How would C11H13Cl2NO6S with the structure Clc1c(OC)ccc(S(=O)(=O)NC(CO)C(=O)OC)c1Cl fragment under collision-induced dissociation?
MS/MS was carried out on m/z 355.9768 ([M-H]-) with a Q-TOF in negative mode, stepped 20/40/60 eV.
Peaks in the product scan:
Large (30-100%): m/z 174.972 [C7H5Cl2O-] 238.934 [C7H5Cl2O3S-]
Medium (5-30%): m/z 289.990 [C10H9ClNO5S-]
CCS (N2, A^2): 169.6
